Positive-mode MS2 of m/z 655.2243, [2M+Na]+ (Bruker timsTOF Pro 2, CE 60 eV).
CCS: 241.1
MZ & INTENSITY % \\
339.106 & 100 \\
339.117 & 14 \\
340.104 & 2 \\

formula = C15H16N4O4
fragments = 339.106 C15H16N4NaO4+
